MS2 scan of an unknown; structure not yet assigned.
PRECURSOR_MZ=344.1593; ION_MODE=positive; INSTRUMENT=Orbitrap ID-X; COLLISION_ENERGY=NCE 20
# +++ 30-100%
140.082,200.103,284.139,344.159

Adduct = [M+H]+
Neutral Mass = 343.1532
Precursor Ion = C18H22N3O4+
Fragments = 284.139 C16H18N3O2+, 200.103 C8H14N3O3+, 140.082 C6H10N3O+
Formula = C18H21N3O4
Smiles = COC(=O)C(Cc1c[nH]n(C)c1=O)NC(=O)C1Cc2ccccc2C1
